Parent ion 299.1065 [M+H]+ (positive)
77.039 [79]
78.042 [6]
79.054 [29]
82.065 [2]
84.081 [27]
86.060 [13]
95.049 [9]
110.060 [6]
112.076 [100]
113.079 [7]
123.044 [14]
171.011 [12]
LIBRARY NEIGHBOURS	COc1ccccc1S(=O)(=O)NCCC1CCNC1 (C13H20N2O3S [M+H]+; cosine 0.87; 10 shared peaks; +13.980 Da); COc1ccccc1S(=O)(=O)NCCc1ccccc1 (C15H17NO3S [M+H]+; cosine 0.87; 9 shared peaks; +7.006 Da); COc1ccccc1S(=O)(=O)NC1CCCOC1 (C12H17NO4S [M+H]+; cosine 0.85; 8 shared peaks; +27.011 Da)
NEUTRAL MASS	298.0987
FORMULA	C13H18N2O4S
SMILES	COc1ccccc1S(=O)(=O)NC1CCN(C)C(=O)C1
INSTRUMENT	Bruker timsTOF Pro 2
COLLISION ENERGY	40 eV
CCS	163.4
